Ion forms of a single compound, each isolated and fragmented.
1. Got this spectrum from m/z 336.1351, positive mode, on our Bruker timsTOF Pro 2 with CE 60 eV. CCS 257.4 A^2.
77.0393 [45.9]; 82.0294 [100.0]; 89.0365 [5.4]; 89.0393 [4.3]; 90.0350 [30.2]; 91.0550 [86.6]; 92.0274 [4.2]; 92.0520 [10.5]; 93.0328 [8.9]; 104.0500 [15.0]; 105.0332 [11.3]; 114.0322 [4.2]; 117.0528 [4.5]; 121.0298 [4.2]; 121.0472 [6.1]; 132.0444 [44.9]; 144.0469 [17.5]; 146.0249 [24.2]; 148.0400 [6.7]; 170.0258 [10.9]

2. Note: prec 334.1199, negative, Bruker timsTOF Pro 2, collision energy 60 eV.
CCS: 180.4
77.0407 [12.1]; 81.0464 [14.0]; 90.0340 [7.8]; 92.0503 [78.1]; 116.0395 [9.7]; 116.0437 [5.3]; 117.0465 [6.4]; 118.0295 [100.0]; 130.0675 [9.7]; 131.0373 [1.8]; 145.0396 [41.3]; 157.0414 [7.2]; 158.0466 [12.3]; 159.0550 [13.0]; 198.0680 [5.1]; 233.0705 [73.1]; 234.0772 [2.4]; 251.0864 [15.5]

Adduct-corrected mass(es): 335.1278 from 336.1351 as [M+H]+; 335.1272 from 334.1199 as [M-H]-.
{"formula": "C19H17N3O3", "fragments": "from the [M+H]+ precursor, 132.0444 C8H6NO+, 91.0550 C7H7+, 90.0350 C6H4N+, 82.0294 C4H4NO+, 77.0393 C6H5+", "smiles": "Cc1cc(C(=O)Nc2ccccc2C(=O)NCc2ccccc2)on1"}
